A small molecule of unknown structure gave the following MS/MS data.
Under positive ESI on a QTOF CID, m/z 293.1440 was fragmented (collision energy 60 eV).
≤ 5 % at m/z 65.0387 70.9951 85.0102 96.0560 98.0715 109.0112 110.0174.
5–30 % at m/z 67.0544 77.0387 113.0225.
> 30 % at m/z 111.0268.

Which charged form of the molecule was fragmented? [M+H]+. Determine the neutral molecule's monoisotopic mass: 292.1358. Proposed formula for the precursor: C14H21N4OS+. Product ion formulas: 111.0268 C6H7S+, 85.0102 C4H5S+. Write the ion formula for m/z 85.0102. C4H5S+. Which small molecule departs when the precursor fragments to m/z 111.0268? C8H14N4O. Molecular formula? C14H20N4OS. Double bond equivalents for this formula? 7. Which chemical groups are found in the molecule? tertiary amine, morpholine, thiophene. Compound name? 2-(4-ethyl-4H-1,2,4-triazol-3-yl)-4-[(3-methylthiophen-2-yl)methyl]morpholine. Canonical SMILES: CCn1cnnc1C1CN(Cc2sccc2C)CCO1.
